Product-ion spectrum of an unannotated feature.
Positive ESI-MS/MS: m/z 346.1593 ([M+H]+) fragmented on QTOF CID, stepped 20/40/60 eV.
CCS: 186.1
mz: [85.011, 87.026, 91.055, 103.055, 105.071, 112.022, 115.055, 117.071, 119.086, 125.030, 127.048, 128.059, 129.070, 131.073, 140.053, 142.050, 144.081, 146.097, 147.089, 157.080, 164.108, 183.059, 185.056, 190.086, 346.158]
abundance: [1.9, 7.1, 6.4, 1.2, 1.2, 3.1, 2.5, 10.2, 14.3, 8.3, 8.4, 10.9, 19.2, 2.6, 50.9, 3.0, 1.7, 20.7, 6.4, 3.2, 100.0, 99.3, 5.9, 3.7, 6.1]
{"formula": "C18H23N3O2S", "smiles": "CCc1cnc(CCNC(=O)N2CCc3ccccc3C2CO)s1"}
